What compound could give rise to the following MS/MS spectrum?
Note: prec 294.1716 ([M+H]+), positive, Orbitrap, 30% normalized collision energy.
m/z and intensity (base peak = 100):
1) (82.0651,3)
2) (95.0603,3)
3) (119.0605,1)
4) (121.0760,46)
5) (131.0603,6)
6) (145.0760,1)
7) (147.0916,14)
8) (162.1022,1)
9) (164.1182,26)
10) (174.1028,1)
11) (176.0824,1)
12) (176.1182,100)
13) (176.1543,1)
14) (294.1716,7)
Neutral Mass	293.1640
Formula	C17H19N5
Groups	tertiary amine, aniline nitrogen, benzene ring, pyridine, piperazine, imidazole
Smiles	C1CN(Cc2nc3ccccc3[nH]2)CCN1c1ccccn1
